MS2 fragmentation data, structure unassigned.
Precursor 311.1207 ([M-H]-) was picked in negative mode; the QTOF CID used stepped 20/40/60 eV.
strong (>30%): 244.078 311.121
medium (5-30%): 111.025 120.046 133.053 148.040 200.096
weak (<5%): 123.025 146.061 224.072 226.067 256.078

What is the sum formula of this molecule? C18H17FN2O2. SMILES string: CC(C#N)CNC(=O)c1cccc(COc2cccc(F)c2)c1.
